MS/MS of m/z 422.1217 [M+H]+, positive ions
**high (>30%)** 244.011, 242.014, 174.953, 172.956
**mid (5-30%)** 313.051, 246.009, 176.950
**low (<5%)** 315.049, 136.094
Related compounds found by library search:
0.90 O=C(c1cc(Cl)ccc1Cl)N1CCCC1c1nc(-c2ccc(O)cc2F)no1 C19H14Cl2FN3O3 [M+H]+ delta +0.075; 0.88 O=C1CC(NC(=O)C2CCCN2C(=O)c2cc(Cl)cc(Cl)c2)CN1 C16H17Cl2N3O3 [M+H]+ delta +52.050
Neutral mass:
421.1135
Assigned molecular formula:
C18H23Cl2F2N3O2
What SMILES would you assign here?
CCN(CCNC(=O)C1CCCN1C(=O)c1cc(Cl)ccc1Cl)CC(F)F
MS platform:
Bruker timsTOF Pro 2
Which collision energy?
40 eV
Collision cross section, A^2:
189.2
